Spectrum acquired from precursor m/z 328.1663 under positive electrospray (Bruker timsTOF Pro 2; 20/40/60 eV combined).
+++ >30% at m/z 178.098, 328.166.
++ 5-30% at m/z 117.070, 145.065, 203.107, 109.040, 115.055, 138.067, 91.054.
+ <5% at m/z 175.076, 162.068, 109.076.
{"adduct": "[M+H]+", "neutral_mass": "327.1583", "formula": "C18H21N3O3", "rdbe": "10", "smiles": "COc1ccnc(N2CCCC2c2ccc3c(c2)OCCCO3)n1"}
